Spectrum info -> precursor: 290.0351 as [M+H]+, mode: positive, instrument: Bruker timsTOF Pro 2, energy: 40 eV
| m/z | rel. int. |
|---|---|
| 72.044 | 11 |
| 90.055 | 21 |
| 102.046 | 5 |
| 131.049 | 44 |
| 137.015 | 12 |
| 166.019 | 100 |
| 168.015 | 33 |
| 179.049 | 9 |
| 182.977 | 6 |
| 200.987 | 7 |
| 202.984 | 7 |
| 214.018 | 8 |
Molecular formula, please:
C12H13Cl2NO3
Best-matching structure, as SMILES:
CN(C(=O)CO)C1c2cc(Cl)cc(Cl)c2CC1O
